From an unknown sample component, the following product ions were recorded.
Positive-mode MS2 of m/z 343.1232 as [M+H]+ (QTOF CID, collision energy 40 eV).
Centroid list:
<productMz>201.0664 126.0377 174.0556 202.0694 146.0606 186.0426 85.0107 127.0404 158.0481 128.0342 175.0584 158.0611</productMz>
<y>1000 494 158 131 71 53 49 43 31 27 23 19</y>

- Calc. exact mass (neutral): 342.1150
- Annotated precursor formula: C17H19N4O2S+
- Assign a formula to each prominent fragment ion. 201.0664 C11H9N2O2+; 186.0426 C10H6N2O2+; 158.0481 C9H6N2O+; 126.0377 C6H8NS+
- Composition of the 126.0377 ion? C6H8NS+
- Neutral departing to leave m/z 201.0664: C6H10N2S
- Best-fit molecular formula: C17H18N4O2S
- From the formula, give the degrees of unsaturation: 11
- Groups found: amide; methoxy; benzene ring; pyrazole; thiazole
- Name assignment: 3-(4-methoxyphenyl)-N-[1-(2-methyl-1,3-thiazol-4-yl)ethyl]-1H-pyrazole-4-carboxamide
- SMILES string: COc1ccc(-c2n[nH]cc2C(=O)NC(C)c2csc(C)n2)cc1
